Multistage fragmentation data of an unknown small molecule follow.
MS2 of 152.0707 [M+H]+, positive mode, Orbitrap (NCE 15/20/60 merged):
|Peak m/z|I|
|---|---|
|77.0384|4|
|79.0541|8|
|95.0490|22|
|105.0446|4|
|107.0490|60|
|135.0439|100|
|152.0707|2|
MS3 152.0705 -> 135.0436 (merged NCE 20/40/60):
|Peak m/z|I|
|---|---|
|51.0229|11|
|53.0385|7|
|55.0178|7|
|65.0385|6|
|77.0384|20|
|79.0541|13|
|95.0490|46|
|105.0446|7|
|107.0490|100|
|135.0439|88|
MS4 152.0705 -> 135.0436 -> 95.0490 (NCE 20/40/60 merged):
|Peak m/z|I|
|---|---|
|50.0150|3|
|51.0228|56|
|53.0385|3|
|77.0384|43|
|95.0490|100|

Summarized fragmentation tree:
C8H10NO2+ -(H3N)-> C8H7O2+ -(C2O)-> C6H7O+
Q: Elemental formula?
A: C8H9NO2
Q: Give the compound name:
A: 4-(Aminomethyl)benzoic acid
Q: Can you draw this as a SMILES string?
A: OC(=O)c1ccc(CN)cc1
